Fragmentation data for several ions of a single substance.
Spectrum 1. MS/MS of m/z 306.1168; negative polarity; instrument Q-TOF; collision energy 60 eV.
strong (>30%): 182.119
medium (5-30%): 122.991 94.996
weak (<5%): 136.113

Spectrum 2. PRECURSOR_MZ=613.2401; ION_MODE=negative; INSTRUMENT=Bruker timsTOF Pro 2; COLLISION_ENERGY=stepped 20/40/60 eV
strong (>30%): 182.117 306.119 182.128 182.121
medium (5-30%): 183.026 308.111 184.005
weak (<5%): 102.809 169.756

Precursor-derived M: 307.1241 from 306.1168 as [M-H]-, 307.1237 from 613.2401 as [2M-H]-.
formula: C16H21NO3S
fragments: from the [M-H]- precursor, 182.119 C10H16NO2-; 136.113 C9H14N-; 122.991 C6H3OS-; 94.996 C5H3S-
smiles: C1CC(C(=O)O)N(C(=O)Cc2ccsc2)C2CCCCC12
